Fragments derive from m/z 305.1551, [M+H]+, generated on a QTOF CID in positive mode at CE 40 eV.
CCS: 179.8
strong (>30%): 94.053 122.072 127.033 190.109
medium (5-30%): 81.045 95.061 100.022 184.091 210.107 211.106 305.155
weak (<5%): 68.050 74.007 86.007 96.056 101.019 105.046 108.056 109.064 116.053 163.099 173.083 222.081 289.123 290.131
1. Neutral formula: C14H20N6S
2. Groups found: aniline nitrogen, piperazine
3. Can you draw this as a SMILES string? CC(C)(C)c1nsc(N2CCN(c3ccnnc3)CC2)n1
